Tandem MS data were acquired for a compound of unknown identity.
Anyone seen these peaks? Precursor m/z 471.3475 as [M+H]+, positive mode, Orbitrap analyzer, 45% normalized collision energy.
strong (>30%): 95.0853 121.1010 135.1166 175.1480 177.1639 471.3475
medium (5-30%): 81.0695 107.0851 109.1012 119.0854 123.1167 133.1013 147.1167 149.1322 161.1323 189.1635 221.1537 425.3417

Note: [M+H]+ assumed; M = 471.3475 - 1.0073 = 470.3402 Da.
How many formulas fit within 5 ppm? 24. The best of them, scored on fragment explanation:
C23H46N6O2S -0.2 ppm, 100%
C27H47FO5 -1.1 ppm, 100%
C30H46O4 +1.3 ppm, 100%
Equal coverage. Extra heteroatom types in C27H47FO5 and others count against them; C30H46O4 stands (+1.3 ppm, RDBE 8).
Key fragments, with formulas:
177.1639 C13H21+, loss of C17H26O4
175.1480 C13H19+, loss of C17H28O4
135.1166 C10H15+, loss of C20H32O4
121.1010 C9H13+, loss of C21H34O4
95.0853 C7H11+, loss of C23H36O4
NP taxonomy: Terpenoids / Triterpenoids
The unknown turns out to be 18alpha-Glycyrrhetic acid; its formula is C30H46O4 and its SMILES is CC1(C(=O)O)CCC2(C)CCC3(C)C(=CC(=O)C4C5(C)CCC(O)C(C)(C)C5CCC43C)C2C1.
